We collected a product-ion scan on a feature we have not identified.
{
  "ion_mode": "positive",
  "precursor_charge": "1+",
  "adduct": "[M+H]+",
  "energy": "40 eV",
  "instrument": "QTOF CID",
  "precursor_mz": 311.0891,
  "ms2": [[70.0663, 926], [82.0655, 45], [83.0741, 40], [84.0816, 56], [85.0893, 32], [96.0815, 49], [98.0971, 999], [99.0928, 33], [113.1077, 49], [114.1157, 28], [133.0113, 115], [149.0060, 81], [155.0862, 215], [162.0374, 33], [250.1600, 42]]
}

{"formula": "C14H18N2O2S2", "smiles": "CN(C)C1(CNS(=O)(=O)c2csc3ccccc23)CC1"}
